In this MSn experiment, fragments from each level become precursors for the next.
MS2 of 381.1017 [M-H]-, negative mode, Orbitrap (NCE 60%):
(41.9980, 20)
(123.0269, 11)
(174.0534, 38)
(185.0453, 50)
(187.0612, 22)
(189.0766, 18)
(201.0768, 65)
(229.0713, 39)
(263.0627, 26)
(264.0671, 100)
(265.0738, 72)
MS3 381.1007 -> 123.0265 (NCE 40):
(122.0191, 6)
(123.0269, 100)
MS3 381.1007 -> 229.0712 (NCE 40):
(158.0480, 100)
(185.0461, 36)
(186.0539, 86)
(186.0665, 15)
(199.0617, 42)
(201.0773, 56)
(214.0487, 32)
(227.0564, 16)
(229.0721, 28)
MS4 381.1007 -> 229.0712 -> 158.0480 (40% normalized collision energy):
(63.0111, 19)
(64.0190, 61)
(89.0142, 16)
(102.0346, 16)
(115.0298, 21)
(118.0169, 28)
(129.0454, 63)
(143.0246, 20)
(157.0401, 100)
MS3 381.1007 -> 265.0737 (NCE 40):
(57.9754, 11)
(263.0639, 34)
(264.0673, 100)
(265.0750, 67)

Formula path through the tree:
C19H17N4O3S- -(C12H10N4O3)-> C7H7S-
C19H17N4O3S- -(C5H8OS)-> C14H9N4O2-
- Identify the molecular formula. C19H18N4O3S
- SMILES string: C(=O)(Nc1nn(C)c2c1C(c1ccco1)CC(=O)N2)c1ccccc1SC
